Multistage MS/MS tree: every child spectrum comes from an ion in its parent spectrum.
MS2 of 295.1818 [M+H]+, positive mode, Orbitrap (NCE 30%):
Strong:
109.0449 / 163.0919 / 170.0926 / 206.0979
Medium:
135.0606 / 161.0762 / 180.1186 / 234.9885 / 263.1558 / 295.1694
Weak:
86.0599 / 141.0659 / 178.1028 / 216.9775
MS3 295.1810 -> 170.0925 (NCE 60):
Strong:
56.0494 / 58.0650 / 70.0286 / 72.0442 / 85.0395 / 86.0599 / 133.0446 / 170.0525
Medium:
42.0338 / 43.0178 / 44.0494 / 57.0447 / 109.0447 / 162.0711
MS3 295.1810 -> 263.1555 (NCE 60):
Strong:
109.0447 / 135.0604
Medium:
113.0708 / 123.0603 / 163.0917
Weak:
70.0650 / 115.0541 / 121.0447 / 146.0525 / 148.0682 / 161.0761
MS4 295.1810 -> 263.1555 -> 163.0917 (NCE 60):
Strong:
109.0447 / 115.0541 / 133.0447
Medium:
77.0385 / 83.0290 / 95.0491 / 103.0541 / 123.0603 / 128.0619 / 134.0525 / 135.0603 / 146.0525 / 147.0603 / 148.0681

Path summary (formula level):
C16H24FN2O2+ -(CH4O)-> C15H20FN2O+ -(C4H8N2O)-> C11H12F+
Formula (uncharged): C16H23FN2O2. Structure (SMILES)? C1C(Cc2ccc(F)cc2)CCN1C(=O)NC(C)COC.
